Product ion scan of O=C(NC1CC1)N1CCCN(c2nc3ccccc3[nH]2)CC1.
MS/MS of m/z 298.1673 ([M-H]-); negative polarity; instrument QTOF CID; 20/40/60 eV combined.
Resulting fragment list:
215.1304: 100 | 132.0567: 21 | 158.0728: 6 | 144.0559: 5 | 146.0711: 4 | 131.0470: 2
CCS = 167.8
